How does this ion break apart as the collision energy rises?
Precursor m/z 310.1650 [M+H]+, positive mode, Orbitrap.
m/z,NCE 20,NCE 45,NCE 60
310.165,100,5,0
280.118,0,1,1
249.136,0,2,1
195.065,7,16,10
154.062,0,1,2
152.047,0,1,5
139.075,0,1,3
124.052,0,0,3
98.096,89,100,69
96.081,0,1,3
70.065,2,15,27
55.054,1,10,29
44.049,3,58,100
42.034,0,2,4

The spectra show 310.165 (C16H24NO5+) as the strongest signal at low energy, with 44.049 (C2H6N+) taking its place at high energy.
For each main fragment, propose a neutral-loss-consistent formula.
195.065 C10H11O4+, 98.096 C6H12N+, 70.065 C4H8N+, 55.054 C4H7+, 44.049 C2H6N+
Predicted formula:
C16H23NO5
Candidate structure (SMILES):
COc1cc(C(=O)OC2CCN(C)CC2)cc(OC)c1OC
